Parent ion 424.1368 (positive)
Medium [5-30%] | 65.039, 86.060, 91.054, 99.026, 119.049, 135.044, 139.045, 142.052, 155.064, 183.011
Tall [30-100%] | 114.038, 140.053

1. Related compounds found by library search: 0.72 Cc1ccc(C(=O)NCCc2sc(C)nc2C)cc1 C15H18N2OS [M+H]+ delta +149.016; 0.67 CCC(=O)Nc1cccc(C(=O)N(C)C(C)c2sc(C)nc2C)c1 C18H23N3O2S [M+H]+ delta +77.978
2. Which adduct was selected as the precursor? [M+H]+
3. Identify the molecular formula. C19H25N3O4S2
4. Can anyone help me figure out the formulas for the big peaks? 183.011 C8H7O3S+, 155.064 C7H11N2S+, 140.053 C7H10NS+, 139.045 C7H9NS+, 119.049 C8H7O+, 114.038 C5H8NS+, 91.054 C7H7+, 86.060 C4H8NO+
5. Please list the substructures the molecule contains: amide; sulfonamide; benzene ring; morpholine; thiazole
6. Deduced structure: c1(S(=O)(=O)N2CCOCC2)ccc(C)c(C(=O)NC(C)c2sc(C)nc2C)c1
7. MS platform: Bruker timsTOF Pro 2
8. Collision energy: 60 eV
9. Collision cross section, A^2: 192.0
